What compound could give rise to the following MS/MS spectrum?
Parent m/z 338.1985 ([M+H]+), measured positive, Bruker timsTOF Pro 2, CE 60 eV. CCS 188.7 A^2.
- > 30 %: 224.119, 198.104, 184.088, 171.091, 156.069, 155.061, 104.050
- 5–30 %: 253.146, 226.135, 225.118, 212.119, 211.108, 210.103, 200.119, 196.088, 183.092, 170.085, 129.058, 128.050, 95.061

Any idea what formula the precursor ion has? C19H24N5O+. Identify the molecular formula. C19H23N5O. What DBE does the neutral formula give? 11. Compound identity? N-cyclopropyl-2-[4-(2-phenylpyrimidin-4-yl)piperazin-1-yl]acetamide. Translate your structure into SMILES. O=C(CN1CCN(c2ccnc(-c3ccccc3)n2)CC1)NC1CC1.
